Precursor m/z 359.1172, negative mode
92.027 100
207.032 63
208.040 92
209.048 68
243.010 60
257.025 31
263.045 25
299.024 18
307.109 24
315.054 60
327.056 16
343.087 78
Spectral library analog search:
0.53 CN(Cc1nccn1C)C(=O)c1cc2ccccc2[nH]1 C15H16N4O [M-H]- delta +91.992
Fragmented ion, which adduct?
[M-H]-
Exact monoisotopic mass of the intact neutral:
360.1241
Which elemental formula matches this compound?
C19H21ClN2O3
Which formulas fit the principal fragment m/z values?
343.087 C18H16ClN2O3-; 315.054 C16H12ClN2O3-; 209.048 C10H10ClN2O-; 208.040 C13H6NO2-; 207.032 C10H8ClN2O-
Proposed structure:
CCN(CC)C(=O)c1ccc(NC(=O)c2ccc(OC)cc2)cc1Cl
Instrument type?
Bruker timsTOF Pro 2
Energy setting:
60 eV
Collision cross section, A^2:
194.4
